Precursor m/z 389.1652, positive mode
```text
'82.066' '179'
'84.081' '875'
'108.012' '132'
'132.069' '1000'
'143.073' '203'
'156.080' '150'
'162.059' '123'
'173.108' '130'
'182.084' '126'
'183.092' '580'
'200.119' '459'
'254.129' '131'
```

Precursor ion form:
[M+H]+
Molecular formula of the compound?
C19H24N4O3S
Fragment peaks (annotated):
200.119 C12H14N3+; 183.092 C12H11N2+; 84.081 C5H10N+
Which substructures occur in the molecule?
amide, sulfonamide, benzene ring, piperidine, pyrazole
Structure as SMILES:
N1(S(C)(=O)=O)CCC(C(=O)Nc2c3c(nn2-c2ccccc2)CCC3)CC1
Instrument:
Bruker timsTOF Pro 2
Which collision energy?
60 eV
CCS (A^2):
187.1
